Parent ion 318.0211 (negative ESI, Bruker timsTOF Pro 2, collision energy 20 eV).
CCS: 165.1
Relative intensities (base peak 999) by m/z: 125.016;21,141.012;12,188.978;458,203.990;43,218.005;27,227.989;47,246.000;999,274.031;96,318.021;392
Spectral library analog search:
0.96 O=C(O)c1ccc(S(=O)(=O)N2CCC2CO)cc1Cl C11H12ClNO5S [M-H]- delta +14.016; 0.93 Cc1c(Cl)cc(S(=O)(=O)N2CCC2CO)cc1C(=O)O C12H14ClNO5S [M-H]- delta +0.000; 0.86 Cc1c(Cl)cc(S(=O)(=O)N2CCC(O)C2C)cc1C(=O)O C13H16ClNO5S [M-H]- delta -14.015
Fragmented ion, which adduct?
[M-H]-
Neutral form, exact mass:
319.0281
What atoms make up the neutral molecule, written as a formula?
C12H14ClNO5S
What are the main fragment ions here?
274.031 C11H13ClNO3S-, 246.000 C9H9ClNO3S-, 227.989 C9H7ClNO2S-, 203.990 C7H7ClNO2S-, 188.978 C7H6ClO2S-
Candidate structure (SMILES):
Cc1c(Cl)cc(C(=O)O)cc1S(=O)(=O)N1CCC1CO
